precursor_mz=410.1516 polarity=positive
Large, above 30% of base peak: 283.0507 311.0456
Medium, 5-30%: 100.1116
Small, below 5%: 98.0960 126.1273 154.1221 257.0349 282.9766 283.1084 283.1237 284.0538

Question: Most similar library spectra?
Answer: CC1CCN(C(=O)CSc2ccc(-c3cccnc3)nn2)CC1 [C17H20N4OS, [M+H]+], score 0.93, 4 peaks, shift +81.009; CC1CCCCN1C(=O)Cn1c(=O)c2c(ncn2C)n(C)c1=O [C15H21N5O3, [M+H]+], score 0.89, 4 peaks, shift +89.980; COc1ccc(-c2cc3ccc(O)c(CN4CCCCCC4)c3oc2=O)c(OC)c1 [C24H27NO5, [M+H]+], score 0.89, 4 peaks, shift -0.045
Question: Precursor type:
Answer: [M+H]+
Question: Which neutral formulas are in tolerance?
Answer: C13H22F2N7O4P (+1.0 ppm), C20H22F3N3OS (+1.8 ppm), C12H27NO14 (+2.9 ppm); 78 CHNOPSFCl formulas within 5 ppm
Question: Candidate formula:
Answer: C20H22F3N3OS
Question: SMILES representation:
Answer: CC1CCCN(C(=O)C(C)Sc2nc(-c3ccccc3)cc(C(F)(F)F)n2)C1
Question: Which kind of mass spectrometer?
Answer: Orbitrap ID-X
Question: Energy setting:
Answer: NCE 30
